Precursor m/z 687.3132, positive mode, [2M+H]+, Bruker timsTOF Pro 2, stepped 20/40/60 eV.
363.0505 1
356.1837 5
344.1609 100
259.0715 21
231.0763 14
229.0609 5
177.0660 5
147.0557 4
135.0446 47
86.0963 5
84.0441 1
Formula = C18H21N3O4
Smiles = C(C)(C)CN1CC(c2nc(Cc3ccc4c(c3)OCO4)no2)CC1=O
